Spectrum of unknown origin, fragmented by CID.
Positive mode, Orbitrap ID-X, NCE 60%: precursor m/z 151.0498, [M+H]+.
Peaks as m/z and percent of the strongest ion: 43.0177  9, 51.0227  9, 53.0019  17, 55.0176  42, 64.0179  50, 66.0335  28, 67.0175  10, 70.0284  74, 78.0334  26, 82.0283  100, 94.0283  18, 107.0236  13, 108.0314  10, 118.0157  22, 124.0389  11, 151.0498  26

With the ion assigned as [M+H]+, the free molecule has mass 151.0498 - 1.0073 = 150.0425.
Within 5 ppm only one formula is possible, C7H6N2O2, with an error of -2.7 ppm and RDBE 6.
Fragments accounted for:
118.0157 C6H2N2O+, loss of CH5O
82.0283 C4H4NO+, loss of C3H3NO
78.0334 C5H4N+, loss of C2H3NO2
66.0335 C4H4N+, loss of C3H3NO2
64.0179 C4H2N+, loss of C3H5NO2
Q: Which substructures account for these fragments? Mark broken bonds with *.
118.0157 *c1cc[nH]c(=O)c1C#N
Natural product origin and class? Alkaloids > Nicotinic acid alkaloids
Name: 3-Pyridinecarbonitrile, 1,2-dihydro-4-methoxy-2-oxo-; Formula: C7H6N2O2; SMILES: COc1cc[nH]c(=O)c1C#N
